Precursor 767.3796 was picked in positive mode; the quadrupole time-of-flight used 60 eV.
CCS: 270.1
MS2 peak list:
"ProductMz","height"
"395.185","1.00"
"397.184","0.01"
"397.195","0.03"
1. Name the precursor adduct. [2M+Na]+
2. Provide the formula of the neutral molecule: C23H24N4O
